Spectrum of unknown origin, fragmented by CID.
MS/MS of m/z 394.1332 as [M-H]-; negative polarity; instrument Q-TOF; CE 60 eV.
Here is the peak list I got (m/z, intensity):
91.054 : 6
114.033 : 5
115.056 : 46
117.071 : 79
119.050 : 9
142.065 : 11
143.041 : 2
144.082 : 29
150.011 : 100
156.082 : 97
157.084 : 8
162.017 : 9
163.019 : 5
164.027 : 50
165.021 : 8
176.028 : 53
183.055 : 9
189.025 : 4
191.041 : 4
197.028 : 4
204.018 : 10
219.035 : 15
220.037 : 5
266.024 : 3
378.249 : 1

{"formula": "C22H22ClN3O2", "smiles": "O=C(NCCc1c[nH]c2cc(Cl)ccc12)N1CCC2(C1)OCc1ccccc12"}
